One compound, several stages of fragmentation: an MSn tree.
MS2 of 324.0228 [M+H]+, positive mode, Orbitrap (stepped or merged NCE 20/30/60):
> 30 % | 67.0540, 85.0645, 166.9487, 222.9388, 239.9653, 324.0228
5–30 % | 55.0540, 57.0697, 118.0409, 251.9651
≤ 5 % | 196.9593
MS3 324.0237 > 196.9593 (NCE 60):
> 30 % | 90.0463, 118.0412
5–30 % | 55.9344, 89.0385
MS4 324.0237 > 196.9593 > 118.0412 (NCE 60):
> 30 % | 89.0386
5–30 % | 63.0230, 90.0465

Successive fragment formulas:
C14H15BrNO3+ -(C6H9NO2)-> C8H6BrO+ -(Br)-> C8H6O+
formula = C14H14BrNO3
smiles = O=C(NCC1CCCO1)c1cc2cc(Br)ccc2o1
